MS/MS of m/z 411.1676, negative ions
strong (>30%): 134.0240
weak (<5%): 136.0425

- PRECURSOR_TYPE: [M+HCOO]-
- Which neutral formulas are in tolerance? C20H22N4O3 (+0.6 ppm), C9H25ClF2N8O3 (-3.3 ppm), C18H21F3N4O (+7.2 ppm), C16H28ClFN2O4 (-7.6 ppm); 65 CHNOPSFCl formulas within 10 ppm
- Write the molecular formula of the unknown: C20H22N4O3
- Which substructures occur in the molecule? aniline nitrogen; urea; benzene ring
- Elucidated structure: CN1CCN(C(=O)NCCn2c(=O)oc3ccccc32)Cc2ccccc21
- MS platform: Bruker timsTOF Pro 2
- Which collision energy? 60 eV
- CCS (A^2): 192.6
